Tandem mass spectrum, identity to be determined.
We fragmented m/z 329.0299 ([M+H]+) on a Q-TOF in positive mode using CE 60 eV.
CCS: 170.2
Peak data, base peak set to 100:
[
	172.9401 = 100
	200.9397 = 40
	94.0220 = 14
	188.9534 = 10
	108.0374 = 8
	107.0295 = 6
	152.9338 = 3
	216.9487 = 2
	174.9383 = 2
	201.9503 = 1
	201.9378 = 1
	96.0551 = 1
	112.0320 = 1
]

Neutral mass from [M+H]+: 329.0299 - 1.0073 = 328.0226 Da.
Allowing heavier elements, C13H14BrFN2O2 fits at +1.1 ppm (RDBE 7).
Key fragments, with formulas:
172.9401 C6H3BrF+, loss of C7H12N2O2
107.0295 C7H4F+, loss of C6H11BrN2O2
94.0220 C6H3F+, loss of C7H12BrN2O2
Match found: C13H14BrFN2O2 / CC1(CNC(=O)c2cc(F)cc(Br)c2)CCC(=O)N1
